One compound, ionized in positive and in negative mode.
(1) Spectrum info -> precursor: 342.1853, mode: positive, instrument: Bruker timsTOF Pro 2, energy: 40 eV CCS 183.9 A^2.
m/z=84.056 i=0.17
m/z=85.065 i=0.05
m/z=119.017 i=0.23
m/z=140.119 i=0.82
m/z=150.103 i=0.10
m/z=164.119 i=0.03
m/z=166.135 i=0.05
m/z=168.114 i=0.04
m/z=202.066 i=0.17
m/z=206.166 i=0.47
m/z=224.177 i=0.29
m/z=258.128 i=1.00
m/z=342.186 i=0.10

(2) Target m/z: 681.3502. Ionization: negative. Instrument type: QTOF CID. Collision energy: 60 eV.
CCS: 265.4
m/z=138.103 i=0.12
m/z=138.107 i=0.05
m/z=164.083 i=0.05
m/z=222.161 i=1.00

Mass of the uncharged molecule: 341.1780 from 342.1853 as [M+H]+, 341.1787 from 681.3502 as [2M-H]-.
Formula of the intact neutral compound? C16H27N3O3S. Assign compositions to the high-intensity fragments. from the [2M-H]- precursor, 222.161 C12H20N3O-; 164.083 C8H10N3O-; 138.103 C7H12N3-. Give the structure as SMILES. CC(C)CC(=O)Nc1cc(C(C)(C)C)nn1C1CCS(=O)(=O)C1.
